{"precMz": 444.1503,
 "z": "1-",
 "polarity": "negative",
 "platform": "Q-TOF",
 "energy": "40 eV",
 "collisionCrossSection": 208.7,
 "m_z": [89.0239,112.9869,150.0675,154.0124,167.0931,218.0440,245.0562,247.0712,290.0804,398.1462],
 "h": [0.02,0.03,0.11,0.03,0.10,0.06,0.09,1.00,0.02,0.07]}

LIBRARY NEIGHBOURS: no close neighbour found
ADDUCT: [M+HCOO]-
NEUTRAL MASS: 399.1529
CANDIDATE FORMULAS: C20H22FN5OS (-2.0 ppm), C14H30ClN5O2S2 (-2.1 ppm), C15H27F6NS2 (+8.0 ppm); 111 CHNOPSFCl formulas within 10 ppm
FORMULA: C20H22FN5OS
SMILES: CC(NC(=O)NC1CCCc2nc(-c3ccc(F)cc3)sc21)c1nccn1C
